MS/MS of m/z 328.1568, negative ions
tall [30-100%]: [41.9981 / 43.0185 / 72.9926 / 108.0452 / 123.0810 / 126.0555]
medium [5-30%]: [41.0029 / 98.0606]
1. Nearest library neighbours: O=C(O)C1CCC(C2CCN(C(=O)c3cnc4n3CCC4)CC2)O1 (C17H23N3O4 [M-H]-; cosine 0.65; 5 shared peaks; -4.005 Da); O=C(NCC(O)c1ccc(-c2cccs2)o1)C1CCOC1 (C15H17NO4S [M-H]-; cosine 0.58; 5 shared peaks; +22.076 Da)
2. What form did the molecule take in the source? [M-H]-
3. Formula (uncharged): C16H24FNO5
4. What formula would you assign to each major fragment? 126.0555 C6H8NO2-, 123.0810 C8H11O-, 108.0452 C6H6NO-, 98.0606 C5H8NO-, 72.9926 C2HO3-, 43.0185 C2H3O-, 41.9981 CNO-, 41.0029 C2HO-
5. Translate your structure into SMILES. O=C(O)C1CCC(C2CCN(C(=O)C3(F)CCOCC3)CC2)O1
6. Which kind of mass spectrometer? Orbitrap ID-X
7. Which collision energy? NCE 60
